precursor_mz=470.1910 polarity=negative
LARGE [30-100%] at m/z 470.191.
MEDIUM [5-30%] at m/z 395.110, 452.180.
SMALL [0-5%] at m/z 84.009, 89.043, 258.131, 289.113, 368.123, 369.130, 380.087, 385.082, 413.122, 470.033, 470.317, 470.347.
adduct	[M-H]-
formula	C27H34ClNO2S
class	N-alkylindoles
groups	carboxylic acid; thioether; benzene ring; indole; aryl chloride
smiles	CC(C)c1ccc2c(c1)c(SC(C)(C)C)c(CC(C)(C)C(=O)O)n2Cc1ccc(Cl)cc1
instrument	Orbitrap ID-X
collision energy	NCE 20%
